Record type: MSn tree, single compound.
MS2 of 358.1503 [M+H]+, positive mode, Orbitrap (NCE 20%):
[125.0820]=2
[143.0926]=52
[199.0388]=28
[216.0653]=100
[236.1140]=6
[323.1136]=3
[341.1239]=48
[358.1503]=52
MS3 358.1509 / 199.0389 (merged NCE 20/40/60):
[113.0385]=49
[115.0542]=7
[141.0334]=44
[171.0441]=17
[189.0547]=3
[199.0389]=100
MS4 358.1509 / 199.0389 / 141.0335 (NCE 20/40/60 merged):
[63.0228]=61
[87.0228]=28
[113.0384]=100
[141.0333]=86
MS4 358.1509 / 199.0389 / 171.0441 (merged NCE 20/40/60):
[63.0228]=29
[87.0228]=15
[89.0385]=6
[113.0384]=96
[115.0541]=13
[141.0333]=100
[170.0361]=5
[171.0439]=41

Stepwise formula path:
C17H20N5O4+, minus C5H13N5O gives C12H7O3+, minus C2H2O2 gives C10H5O+
C17H20N5O4+, minus C5H13N5O gives C12H7O3+, minus CO gives C11H7O2+
{"formula": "C17H19N5O4", "smiles": "CC1=C(C(N)=O)C(c2ccc3c(c2)OCO3)n2nc(CCCO)nc2N1"}
